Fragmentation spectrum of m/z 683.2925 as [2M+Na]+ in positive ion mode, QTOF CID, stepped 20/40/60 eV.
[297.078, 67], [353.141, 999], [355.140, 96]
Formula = C17H22N4OS
Smiles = n1c(NC(=O)c2cc(C3CC3)n(C(C)(C)C)n2)sc2c1CCC2
